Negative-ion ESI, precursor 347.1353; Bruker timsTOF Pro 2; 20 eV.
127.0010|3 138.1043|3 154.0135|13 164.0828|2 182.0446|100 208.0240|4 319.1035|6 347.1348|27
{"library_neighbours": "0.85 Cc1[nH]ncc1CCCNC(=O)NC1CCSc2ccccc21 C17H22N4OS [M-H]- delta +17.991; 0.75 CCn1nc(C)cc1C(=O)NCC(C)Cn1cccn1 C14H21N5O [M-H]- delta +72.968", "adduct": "[M-H]-", "neutral_mass": "348.1420", "formula": "C17H21FN4OS", "rdbe": "9", "smiles": "Cc1[nH]ncc1CCCNC(=O)NC1CCSc2c(F)cccc21", "name": "1-(8-fluoro-3,4-dihydro-2H-1-benzothiopyran-4-yl)-3-[3-(5-methyl-1H-pyrazol-4-yl)propyl]urea"}
